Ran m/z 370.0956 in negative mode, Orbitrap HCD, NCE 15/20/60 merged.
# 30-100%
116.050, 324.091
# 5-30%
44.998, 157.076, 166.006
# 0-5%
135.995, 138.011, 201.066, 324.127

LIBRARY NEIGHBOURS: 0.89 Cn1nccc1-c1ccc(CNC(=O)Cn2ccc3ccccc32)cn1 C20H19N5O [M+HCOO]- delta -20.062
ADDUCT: [M+HCOO]-
FORMULA: C18H16ClN3O
PRECURSOR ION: C19H17ClN3O3-
FRAGMENTS: 324.091 C18H15ClN3O-, 166.006 C8H5ClNO-, 157.076 C10H9N2-, 116.050 C8H6N-
NAME: N-[(4-CHLOROPHENYL)METHYL]-3-METHYL-1-PHENYL-1H-PYRAZOLE-5-CARBOXAMIDE
SMILES: Cc1cc(C(=O)NCc2ccc(Cl)cc2)n(-c2ccccc2)n1
